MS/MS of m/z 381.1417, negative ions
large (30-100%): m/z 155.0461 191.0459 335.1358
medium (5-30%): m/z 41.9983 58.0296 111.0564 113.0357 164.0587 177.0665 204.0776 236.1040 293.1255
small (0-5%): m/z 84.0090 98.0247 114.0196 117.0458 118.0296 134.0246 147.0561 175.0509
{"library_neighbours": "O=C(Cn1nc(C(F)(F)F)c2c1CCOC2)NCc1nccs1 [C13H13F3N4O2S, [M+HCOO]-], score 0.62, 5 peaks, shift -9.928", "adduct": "[M+HCOO]-", "neutral_mass": "336.1434", "formula": "C15H20N4O5", "fragments": "335.1358 C15H19N4O5-, 191.0459 C9H7N2O3-, 155.0461 C6H7N2O3-", "smiles": "CNC(=O)c1ccc(OC)c(NC(=O)CNC(=O)CNC(C)=O)c1", "instrument": "Orbitrap ID-X, MSn scans merged into one pseudo-MS2", "collision_energy": "merged NCE 15/20/40/60"}
